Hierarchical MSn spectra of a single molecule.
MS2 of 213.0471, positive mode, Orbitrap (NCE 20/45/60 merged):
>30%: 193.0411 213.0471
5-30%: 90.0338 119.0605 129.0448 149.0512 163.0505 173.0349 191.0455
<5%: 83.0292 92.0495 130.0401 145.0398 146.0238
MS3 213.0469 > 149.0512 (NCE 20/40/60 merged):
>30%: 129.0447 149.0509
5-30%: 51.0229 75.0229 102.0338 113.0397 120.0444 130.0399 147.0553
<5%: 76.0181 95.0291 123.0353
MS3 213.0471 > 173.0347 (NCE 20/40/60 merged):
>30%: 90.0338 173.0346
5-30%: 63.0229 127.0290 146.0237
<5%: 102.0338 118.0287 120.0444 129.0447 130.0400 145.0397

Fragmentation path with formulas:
C9H7F2N2O2+ -(CHFO2)-> C8H6FN2+
C9H7F2N2O2+ -(F2H2)-> C9H5N2O2+
- Determine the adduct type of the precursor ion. [M+H]+
- Formula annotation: C9H6F2N2O2
- 2D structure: O=C(O)c1ccc2nc(C(F)F)[nH]c2c1
